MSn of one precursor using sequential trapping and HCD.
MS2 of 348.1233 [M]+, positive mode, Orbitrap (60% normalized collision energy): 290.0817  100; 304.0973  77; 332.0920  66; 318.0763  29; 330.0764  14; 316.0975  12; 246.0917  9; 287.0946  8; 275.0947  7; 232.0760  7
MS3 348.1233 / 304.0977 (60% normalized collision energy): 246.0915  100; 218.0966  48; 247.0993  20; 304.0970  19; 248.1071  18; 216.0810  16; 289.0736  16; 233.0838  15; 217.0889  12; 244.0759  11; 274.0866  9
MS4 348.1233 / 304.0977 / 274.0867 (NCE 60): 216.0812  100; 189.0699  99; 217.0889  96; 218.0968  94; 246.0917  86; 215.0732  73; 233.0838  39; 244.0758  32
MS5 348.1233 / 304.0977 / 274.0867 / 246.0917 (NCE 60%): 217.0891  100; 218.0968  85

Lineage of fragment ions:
C21H18NO4+, minus C2H4O gives C19H14NO3+, minus CH2O gives C18H12NO2+, minus CO gives C17H12NO+
What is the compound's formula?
C21H18NO4+
Top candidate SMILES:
COc1ccc2c(c[n+](C)c3c4cc5c(cc4ccc23)OCO5)c1OC
Identify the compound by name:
chelerythrine
Which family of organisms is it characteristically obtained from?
Papaveraceae
